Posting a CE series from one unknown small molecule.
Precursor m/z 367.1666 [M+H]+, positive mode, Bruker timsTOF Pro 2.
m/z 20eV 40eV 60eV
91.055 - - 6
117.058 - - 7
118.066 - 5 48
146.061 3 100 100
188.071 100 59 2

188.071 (C11H10NO2+) rules the low-energy spectrum, and 146.061 (C9H8NO+) rules the high-energy one.
Question: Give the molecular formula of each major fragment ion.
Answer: 188.071 C11H10NO2+; 146.061 C9H8NO+; 118.066 C8H8N+
Question: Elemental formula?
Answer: C21H22N2O4
Question: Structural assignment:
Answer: C(C)(=O)N1CCc2cc(C(=O)NC(Cc3ccccc3)C(=O)OC)ccc21
